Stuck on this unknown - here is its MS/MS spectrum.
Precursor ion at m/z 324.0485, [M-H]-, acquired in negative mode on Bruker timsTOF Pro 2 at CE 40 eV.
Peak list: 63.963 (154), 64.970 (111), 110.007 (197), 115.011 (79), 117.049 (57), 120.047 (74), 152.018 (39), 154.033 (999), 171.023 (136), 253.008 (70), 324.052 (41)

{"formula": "C13H15N3O3S2", "smiles": "CC(=O)NCc1ccc(S(=O)(=O)NCc2ccccn2)s1", "name": "N-[(5-{[(pyridin-2-yl)methyl]sulfamoyl}thiophen-2-yl)methyl]acetamide"}
